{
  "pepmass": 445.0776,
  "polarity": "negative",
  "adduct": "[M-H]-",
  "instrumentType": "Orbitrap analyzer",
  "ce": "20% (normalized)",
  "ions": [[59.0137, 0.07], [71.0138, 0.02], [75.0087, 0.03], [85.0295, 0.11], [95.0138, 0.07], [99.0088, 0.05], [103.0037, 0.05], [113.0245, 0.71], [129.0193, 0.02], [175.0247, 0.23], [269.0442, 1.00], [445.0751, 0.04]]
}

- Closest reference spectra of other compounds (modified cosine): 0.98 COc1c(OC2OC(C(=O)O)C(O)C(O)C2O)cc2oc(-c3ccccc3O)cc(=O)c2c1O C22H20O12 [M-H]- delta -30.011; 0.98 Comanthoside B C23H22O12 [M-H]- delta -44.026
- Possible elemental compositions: C21H18O11 (-0.1 ppm), C19H20F2O8S (+0.4 ppm), C24H21Cl2FO3 (-0.7 ppm), C19H14N10S2 (+1.0 ppm), C19H19F4N2O2PS (+1.7 ppm); 178 CHNOPSFCl formulas within 5 ppm
- Neutral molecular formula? C21H18O11
- Major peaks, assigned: 175.0247 C6H7O6-, 113.0245 C5H5O3-, 103.0037 C3H3O4-, 99.0088 C4H3O3-, 95.0138 C5H3O2-, 85.0295 C4H5O2-, 59.0137 C2H3O2-
- Total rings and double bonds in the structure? 13
- In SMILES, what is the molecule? O=C(O)C1OC(Oc2cc(O)c3c(=O)cc(-c4ccc(O)cc4)oc3c2)C(O)C(O)C1O
- Common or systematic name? apigenin-7-O-glucuronide
- Source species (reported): Tanacetum parthenium, Scutellaria baicalensis and others
